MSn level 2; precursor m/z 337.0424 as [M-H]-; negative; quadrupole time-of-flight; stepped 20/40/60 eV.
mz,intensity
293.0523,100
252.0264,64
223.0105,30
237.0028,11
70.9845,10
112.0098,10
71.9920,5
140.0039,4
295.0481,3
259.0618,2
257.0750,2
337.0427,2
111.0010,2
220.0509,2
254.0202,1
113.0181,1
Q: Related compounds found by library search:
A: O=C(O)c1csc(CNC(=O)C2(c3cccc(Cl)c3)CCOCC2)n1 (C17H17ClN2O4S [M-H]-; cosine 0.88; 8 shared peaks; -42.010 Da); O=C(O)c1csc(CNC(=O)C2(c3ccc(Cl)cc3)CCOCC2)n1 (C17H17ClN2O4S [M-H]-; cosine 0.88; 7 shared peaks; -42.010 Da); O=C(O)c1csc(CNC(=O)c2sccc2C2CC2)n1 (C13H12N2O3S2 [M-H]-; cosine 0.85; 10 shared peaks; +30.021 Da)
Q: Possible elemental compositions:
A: C15H15ClN2O3S (+1.4 ppm), C15H15ClF4S (-6.6 ppm), C15H18Cl2F2S (+6.6 ppm), C10H17F3O5S2 (+8.1 ppm); 125 CHNOPSFCl formulas within 10 ppm
Q: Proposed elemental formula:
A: C15H15ClN2O3S
Q: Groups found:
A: carboxylic acid; amide; benzene ring; thiazole; aryl chloride
Q: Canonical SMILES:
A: CC(C)(C(=O)NCc1nc(C(=O)O)cs1)c1ccc(Cl)cc1
Q: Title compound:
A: 2-{[2-(4-chlorophenyl)-2-methylpropanamido]methyl}-1,3-thiazole-4-carboxylic acid
